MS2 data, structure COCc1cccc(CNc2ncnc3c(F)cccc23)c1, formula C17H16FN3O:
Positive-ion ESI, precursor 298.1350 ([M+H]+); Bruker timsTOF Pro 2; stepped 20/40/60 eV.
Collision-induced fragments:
77.039 24
79.054 25
103.054 19
105.070 100
135.081 12
266.109 24
298.136 83
